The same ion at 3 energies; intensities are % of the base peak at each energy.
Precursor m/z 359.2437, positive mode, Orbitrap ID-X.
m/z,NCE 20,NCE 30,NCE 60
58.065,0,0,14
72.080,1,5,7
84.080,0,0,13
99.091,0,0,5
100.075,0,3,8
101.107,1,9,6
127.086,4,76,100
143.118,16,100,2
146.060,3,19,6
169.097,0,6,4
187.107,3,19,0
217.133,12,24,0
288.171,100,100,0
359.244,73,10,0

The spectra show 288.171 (C16H22N3O2+) as the strongest signal at low energy, with 127.086 (C6H11N2O+) taking its place at high energy.
Adduct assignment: [M+H]+. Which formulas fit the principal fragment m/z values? 288.171 C16H22N3O2+; 217.133 C13H17N2O+; 146.060 C9H8NO+; 143.118 C7H15N2O+; 127.086 C6H11N2O+; 84.080 C5H10N+; 58.065 C3H8N+. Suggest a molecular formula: C20H30N4O2. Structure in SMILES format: CC(=O)N1CCCN(C(=O)NCC(c2ccccc2)N2CCCC2)CC1.
